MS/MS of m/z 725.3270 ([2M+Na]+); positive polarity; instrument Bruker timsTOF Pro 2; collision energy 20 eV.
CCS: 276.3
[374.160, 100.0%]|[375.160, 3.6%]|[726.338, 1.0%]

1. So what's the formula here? C19H21N5O2
2. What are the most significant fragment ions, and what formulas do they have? 374.160 C19H21N5NaO2+
3. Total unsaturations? 12
